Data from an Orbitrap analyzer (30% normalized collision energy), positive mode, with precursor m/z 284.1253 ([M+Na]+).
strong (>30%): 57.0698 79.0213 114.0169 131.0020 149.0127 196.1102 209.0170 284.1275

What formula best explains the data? C15H19NO3. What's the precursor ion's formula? C15H19NNaO3+. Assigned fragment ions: 196.1102 C12H15NNa+, 57.0698 C4H9+. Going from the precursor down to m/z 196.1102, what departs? C3H4O3. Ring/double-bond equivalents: 7. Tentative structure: CC(=O)NC1(C(=O)O)CCC(c2ccccc2)CC1.
